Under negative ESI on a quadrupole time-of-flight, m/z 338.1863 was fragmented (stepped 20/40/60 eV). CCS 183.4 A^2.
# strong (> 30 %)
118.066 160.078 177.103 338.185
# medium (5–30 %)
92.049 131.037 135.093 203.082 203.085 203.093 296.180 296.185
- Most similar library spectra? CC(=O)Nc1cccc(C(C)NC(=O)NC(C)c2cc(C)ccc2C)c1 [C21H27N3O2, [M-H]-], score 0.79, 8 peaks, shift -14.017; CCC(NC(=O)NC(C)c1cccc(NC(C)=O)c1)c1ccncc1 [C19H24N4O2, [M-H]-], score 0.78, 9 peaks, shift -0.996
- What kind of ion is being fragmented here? [M-H]-
- Neutral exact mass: 339.1947
- Elemental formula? C20H25N3O2
- What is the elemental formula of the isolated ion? C20H24N3O2-
- Annotate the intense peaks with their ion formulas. 177.103 C10H13N2O-; 160.078 C10H10NO-; 118.066 C8H8N-
- Present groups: amide, urea, benzene ring
- Any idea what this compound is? N-{3-[1-({[1-(2-methylphenyl)ethyl]carbamoyl}amino)ethyl]phenyl}acetamide
- Annotated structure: c1cccc(C)c1C(C)NC(=O)NC(C)c1cccc(NC(C)=O)c1
